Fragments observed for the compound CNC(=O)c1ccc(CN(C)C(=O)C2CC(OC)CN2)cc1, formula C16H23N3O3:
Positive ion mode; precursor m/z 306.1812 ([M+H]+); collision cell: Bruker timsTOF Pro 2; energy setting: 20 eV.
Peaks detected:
Mass | relative abundance
306.182 | 27
247.144 | 8
241.134 | 64
187.087 | 17
179.118 | 67
148.076 | 17
100.076 | 100
68.050 | 11
CCS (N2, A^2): 179.4
